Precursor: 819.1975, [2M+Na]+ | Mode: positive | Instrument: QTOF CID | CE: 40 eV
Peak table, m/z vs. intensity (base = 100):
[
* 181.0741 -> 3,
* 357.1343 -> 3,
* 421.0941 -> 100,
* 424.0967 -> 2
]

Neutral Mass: 398.1049
Fragments: 421.0941 C19H18N4NaO4S+
Formula: C19H18N4O4S
Groups: amide; sulfonamide; benzene ring
Smiles: c12cc(-c3nnc(NS(=O)(=O)c4ccc(C(=O)NC)cc4)o3)ccc1CCC2
Name: 4-{[5-(2,3-dihydro-1H-inden-5-yl)-1,3,4-oxadiazol-2-yl]sulfamoyl}-N-methylbenzamide
